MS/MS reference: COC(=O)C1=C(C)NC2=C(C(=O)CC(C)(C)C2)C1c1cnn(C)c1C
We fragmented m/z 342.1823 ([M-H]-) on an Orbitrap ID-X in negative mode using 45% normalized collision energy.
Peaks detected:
95.061 15 C5H7N2-
152.071 3 C8H10NO2-
164.071 4 C9H10NO2-
170.097 3 C12H12N-
176.107 4 C11H14NO-
188.107 8 C12H14NO-
228.102 5 C14H14NO2-
230.081 4 C13H12NO3-
231.089 3 C13H13NO3-
246.113 100 C14H16NO3-
310.155 9 C18H20N3O2-
342.182 23 C19H24N3O3-
